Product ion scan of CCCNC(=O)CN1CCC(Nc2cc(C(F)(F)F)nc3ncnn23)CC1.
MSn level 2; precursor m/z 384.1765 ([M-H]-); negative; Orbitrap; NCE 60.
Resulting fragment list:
major, >30%: m/z 202.0349 [C6H3F3N5-]
moderate, 5-30%: m/z 132.0314 [C5H2N5-],160.0127,174.0161,187.0236 [C6H2F3N4-],228.0509 [C8H5F3N5-],285.1094 [C11H12F3N6-],297.1089 [C12H12F3N6-]
